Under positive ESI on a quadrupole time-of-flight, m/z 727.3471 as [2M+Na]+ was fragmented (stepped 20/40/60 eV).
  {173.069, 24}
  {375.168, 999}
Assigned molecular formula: C21H24N2O3. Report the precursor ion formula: C42H48N4NaO6+. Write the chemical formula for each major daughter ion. 375.168 C21H24N2NaO3+. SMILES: C1CCCC1(NC(=O)Cc1ccncc1C)c1ccc2c(c1)OCCO2.
